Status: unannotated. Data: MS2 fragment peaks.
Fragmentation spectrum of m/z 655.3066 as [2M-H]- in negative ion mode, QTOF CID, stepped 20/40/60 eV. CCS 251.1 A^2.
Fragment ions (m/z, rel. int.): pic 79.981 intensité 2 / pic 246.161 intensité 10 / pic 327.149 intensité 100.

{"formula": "C14H24N4O3S", "smiles": "CC(C)Cc1cc(C(=O)N2CCCC(CS(N)(=O)=O)C2)[nH]n1"}
